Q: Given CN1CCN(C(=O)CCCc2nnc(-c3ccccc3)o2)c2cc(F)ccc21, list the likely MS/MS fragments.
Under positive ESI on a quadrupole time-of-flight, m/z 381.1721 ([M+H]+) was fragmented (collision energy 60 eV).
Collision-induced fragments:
strong (>30%): 105.0341 187.0874
medium (5-30%): 77.0394 104.0504 119.0617 130.0659 151.0679 [C8H8FN2+] 152.0751 [C8H9FN2+]
CCS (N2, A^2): 186.1
